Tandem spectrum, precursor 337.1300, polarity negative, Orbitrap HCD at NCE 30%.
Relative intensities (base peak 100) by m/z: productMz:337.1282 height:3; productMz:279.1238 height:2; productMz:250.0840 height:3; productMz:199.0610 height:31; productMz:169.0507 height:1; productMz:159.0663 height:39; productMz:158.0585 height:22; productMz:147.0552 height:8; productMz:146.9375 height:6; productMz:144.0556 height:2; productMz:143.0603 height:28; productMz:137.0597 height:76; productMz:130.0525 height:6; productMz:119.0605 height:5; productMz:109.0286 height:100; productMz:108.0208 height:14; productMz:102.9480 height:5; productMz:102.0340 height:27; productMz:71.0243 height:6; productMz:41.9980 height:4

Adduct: [M-H]-
Formula: C18H18N4O3
Groups: amide; benzene ring
Smiles: CCOc1ccccc1OCC(=O)NN=C1N=C(N)c2ccccc21
